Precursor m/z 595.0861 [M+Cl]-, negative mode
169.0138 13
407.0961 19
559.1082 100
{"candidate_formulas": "C26H24O14 (+0.2 ppm), C18H20Cl2F6N10 (+2.4 ppm), C26H26ClF4O5P (+4.4 ppm), C24H23ClFN6O5P (+4.8 ppm), C21H28Cl2F2N2O9 (+4.8 ppm); 407 CHNOPSFCl formulas within 5 ppm", "formula": "C26H24O14", "fragments": "559.1082 C26H23O14-, 169.0138 C7H5O5-", "neutral_losses": "ClH (hydrogen chloride) to 559.1082", "class": "Carbohydrates and carbohydrate conjugates", "smiles": "O=C(OC1C(c2c(O)cc(O)c(C(=O)c3ccc(O)cc3)c2O)OC(CO)C(O)C1O)c1cc(O)c(O)c(O)c1", "instrument": "Orbitrap ID-X", "collision_energy": "NCE 15"}
